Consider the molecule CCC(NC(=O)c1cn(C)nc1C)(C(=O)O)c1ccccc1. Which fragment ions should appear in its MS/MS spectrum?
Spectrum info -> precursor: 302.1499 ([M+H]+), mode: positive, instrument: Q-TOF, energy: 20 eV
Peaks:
m/z (Th): 107.0498, 123.0558, 134.0968, 140.0822, 256.1450, 302.1505
RA: 0.03, 0.93, 0.12, 0.31, 0.21, 1.00
annotation: C7H7O+, C6H7N2O+, C9H12N+, C6H10N3O+, C15H18N3O+, C16H20N3O3+
CCS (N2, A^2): 176.8
